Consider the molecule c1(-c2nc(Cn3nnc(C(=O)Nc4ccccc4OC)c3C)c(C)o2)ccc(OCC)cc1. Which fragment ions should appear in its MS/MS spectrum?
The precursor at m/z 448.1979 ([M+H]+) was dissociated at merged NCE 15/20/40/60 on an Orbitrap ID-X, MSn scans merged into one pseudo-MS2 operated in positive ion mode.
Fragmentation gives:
(43.0178,217) [C2H3O+]|(65.0385,247) [C5H5+]|(92.0494,39) [C6H6N+]|(111.0440,22)|(120.0442,715) [C7H6NO+]|(121.0282,21) [C7H5O2+]|(121.0395,28)|(148.0755,342) [C9H10NO+]|(188.0705,113) [C11H10NO2+]|(216.1020,1000) [C13H14NO2+]|(448.1957,44) [C24H26N5O4+]
